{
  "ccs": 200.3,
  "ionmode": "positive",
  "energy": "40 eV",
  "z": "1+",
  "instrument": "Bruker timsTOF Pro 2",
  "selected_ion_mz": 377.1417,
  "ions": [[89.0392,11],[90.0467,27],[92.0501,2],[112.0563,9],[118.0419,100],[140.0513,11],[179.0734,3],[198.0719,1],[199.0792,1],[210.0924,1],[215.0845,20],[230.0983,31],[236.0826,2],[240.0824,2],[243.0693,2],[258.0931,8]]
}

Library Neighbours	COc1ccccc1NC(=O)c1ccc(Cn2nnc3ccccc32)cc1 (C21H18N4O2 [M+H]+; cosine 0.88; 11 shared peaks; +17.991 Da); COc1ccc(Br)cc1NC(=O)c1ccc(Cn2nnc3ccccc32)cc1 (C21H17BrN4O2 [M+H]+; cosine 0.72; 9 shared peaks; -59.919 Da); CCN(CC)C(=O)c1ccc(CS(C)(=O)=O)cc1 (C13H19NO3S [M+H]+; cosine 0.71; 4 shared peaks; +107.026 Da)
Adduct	[M+H]+
Neutral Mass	376.1336
Formula	C21H17FN4O2
Name	4-[(1H-1,2,3-benzotriazol-1-yl)methyl]-N-(4-fluoro-2-methoxyphenyl)benzamide
Smiles	c1ccc2nnn(Cc3ccc(C(=O)Nc4ccc(F)cc4OC)cc3)c2c1
